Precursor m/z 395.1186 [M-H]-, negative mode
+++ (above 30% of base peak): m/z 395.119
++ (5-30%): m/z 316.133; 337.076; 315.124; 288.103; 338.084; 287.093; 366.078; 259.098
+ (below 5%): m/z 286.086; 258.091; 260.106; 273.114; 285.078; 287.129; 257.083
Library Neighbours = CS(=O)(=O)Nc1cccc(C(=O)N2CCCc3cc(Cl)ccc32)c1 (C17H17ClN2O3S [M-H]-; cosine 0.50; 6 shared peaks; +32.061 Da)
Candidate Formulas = C11H22FN8O3PS (+0.4 ppm), C20H20N4O3S (+0.7 ppm), C12H19ClF6N6 (-1.3 ppm), C13H28F3N2O2PS2 (-5.8 ppm), C24H22ClFO2 (-8.5 ppm); 169 CHNOPSFCl formulas within 10 ppm
Formula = C20H20N4O3S
Rdbe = 13
Smiles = CCN1C(=O)CCc2cc(Nc3ncnc4ccc(S(C)(=O)=O)cc34)ccc21
Instrument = Bruker timsTOF Pro 2
Collision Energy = 20/40/60 eV combined
Ccs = 203.4
